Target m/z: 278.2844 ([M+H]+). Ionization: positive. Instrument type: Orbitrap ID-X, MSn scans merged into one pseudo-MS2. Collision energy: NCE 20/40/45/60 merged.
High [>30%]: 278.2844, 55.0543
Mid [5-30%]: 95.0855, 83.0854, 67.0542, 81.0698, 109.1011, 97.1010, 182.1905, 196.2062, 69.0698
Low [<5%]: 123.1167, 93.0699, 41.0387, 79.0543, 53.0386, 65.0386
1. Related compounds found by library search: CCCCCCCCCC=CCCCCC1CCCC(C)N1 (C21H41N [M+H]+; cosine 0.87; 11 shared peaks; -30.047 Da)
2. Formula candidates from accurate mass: C19H35N (+0.6 ppm)
3. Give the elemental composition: C19H35N
4. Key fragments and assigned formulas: 182.1905 C12H24N+; 109.1011 C8H13+; 97.1010 C7H13+; 95.0855 C7H11+; 83.0854 C6H11+; 81.0698 C6H9+; 67.0542 C5H7+; 55.0543 C4H7+
5. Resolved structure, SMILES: C1CCC(C(CC2CCCCN2)C2CCCCC2)CC1
6. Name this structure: Perhexiline
